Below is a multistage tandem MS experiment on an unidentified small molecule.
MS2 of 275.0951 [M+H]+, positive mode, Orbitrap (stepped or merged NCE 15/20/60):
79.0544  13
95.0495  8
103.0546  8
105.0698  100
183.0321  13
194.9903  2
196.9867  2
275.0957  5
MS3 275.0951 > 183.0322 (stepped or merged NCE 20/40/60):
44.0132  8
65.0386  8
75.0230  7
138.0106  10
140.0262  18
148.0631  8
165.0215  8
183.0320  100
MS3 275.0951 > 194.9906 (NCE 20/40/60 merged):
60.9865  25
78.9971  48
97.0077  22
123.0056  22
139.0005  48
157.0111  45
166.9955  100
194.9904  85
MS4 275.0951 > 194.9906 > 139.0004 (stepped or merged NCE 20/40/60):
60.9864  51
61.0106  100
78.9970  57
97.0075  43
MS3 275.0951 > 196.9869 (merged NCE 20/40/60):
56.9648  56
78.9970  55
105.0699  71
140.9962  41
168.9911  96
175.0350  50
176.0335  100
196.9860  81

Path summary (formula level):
C15H16ClN2O+ -(C7H8)-> C8H8ClN2O+
Elemental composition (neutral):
C15H15ClN2O
What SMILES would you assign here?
Cc1ccccc1CNc1cc(C(N)=O)ccc1Cl
